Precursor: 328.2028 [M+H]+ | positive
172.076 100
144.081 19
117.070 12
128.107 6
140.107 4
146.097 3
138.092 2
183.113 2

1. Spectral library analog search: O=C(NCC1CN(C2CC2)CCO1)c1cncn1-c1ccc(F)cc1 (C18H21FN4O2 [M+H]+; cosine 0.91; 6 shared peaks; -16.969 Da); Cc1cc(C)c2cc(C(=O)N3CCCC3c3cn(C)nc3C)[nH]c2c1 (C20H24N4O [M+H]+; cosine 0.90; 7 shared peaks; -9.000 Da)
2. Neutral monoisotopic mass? 327.1947
3. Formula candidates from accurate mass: C11H27ClFN7O (+1.7 ppm), C19H25N3O2 (+2.6 ppm), C9H26FN9OS (-3.0 ppm), C14H31FNO4P (-6.0 ppm), C16H26F5N (-9.2 ppm); 28 CHNOPSFCl formulas within 10 ppm
4. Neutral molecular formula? C19H25N3O2
5. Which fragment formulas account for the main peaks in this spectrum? 172.076 C11H10NO+; 144.081 C10H10N+; 128.107 C7H14NO+
6. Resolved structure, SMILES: Cc1ccc2[nH]c(C(=O)NCC3CN(C4CC4)CCO3)cc2c1C
7. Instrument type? Bruker timsTOF Pro 2
8. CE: 40 eV
9. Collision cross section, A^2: 192.5
